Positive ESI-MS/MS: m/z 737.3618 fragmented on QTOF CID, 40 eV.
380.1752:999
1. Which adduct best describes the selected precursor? [2M+Na]+
2. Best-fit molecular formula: C20H24FN3O2
